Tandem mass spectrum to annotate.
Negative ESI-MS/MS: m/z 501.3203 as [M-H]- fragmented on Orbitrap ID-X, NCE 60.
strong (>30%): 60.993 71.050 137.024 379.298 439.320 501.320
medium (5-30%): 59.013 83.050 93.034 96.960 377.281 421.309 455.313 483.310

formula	C30H46O6
class	Prenol lipids / Triterpenoids
smiles	CC1CCC2(C(=O)O)CCC3(C)C(=CCC4C5(C)CCC(O)C(C)(C(=O)O)C5CCC43C)C2C1(C)O
name	Ilexgenin A
main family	Aquifoliaceae
